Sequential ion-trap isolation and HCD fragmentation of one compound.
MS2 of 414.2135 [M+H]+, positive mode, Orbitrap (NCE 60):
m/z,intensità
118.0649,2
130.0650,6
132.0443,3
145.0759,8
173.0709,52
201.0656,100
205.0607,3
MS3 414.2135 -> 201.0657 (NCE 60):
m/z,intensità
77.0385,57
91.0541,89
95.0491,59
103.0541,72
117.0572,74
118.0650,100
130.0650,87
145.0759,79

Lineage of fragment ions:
C21H28N5O4+ -(C10H19N3O2)-> C11H9N2O2+
formula: C21H27N5O4
smiles: Cc1c[nH]c(=O)n1-c1ccc(C(=O)N2CCN(CC(=O)N3CCOCC3)CC2)cc1
